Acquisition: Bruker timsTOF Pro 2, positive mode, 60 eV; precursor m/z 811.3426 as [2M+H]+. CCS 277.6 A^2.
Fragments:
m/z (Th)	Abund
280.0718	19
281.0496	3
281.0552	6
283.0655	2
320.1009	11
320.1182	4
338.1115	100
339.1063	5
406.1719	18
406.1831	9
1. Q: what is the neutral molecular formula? C21H22F3N3O2
2. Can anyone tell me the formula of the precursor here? C42H45F6N6O4+
3. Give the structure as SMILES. C=CCN(C(=O)c1nn(-c2ccccc2C(F)(F)F)c(C)cc1=O)C1CCCC1
